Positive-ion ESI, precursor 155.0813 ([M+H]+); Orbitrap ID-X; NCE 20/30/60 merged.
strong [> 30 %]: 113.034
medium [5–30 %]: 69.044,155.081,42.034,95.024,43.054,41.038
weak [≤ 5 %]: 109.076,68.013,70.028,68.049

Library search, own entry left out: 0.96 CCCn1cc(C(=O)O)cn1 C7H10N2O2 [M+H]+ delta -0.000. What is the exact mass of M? 154.0742. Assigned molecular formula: C7H10N2O2. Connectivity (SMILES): CC(C)n1cc(C(=O)O)cn1.
